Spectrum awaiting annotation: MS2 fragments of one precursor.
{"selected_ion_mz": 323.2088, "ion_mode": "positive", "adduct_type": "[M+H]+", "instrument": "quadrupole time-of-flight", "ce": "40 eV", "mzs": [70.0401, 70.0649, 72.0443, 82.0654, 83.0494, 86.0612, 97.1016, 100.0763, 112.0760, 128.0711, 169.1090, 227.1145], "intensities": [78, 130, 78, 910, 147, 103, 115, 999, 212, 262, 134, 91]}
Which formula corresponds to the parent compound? C16H26N4O3
Q: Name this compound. 1-{3-hydroxy-3-[(1H-1,2,3-triazol-1-yl)methyl]pyrrolidin-1-yl}-2-[(4-methylcyclohexyl)oxy]ethan-1-one
Proposed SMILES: CC1CCC(OCC(=O)N2CCC(O)(Cn3ccnn3)C2)CC1
